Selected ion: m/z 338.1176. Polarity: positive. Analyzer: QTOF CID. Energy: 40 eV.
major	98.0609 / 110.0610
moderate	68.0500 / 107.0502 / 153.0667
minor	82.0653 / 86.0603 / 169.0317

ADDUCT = [M+H]+
PRECURSOR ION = C15H20N3O4S+
FRAGMENTS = 110.0610 C6H8NO+, 98.0609 C5H8NO+, 68.0500 C4H6N+
FORMULA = C15H19N3O4S
GROUPS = urea; benzene ring
SMILES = Cc1noc(C)c1CNC(=O)NCc1ccc(S(C)(=O)=O)cc1
NAME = 3-[(3,5-dimethyl-1,2-oxazol-4-yl)methyl]-1-[(4-methanesulfonylphenyl)methyl]urea
